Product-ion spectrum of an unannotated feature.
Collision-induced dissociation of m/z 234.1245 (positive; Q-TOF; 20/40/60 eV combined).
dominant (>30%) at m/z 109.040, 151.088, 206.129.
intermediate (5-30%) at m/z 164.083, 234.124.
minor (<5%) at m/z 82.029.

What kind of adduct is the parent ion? [M+H-NH3]+. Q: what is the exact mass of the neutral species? 250.1430. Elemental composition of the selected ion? C12H16N3O2+. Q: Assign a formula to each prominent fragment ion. 206.129 C11H16N3O+; 151.088 C8H11N2O+; 109.040 C5H5N2O+. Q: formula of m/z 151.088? C8H11N2O+. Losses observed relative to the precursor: CO (carbon monoxide) to 206.129. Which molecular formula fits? C12H18N4O2. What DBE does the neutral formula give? 6. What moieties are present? amide, pyrazole. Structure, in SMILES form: Cc1c(C(=O)NC2(C(N)=O)CC2)cnn1C(C)C.
